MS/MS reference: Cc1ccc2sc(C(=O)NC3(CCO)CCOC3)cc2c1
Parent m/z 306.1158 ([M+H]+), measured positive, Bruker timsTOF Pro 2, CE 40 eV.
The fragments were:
97.0653 3 | 103.0553 3 | 134.0195 3 | 147.0272 20 | 149.0428 18 | 174.0379 2 |
175.0221 100 | 192.0483 3
